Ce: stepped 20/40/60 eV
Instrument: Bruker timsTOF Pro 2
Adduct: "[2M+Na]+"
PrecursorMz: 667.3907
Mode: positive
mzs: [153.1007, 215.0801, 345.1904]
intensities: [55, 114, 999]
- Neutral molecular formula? C16H26N4O3
- What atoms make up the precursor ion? C32H52N8NaO6+
- Identify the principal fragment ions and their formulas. 345.1904 C16H26N4NaO3+; 215.0801 C10H12N2NaO2+; 153.1007 C6H14N2NaO+
- Substructure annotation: alcohol, tertiary amine, urea, pyridine, pyrrolidine
- Putative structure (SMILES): CC(C)COc1ccc(NC(=O)NCC2(O)CCN(C)C2)cn1
